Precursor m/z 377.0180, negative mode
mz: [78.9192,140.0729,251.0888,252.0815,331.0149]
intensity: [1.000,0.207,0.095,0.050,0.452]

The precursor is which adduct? [M+HCOO]-
What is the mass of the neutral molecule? 332.0194
Which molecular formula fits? C12H17BrN2O2S
What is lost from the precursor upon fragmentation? CH2O2 (formic acid from the adduct) to 331.0149
Any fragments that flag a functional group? 78.9192 = bromide
Which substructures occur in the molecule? alcohol, urea, thiophene, aryl bromide
Tentative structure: CC(CO)(NC(=O)NCc1ccc(Br)s1)C1CC1
Which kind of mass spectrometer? Bruker timsTOF Pro 2
Collision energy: 20 eV
CCS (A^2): 179.9
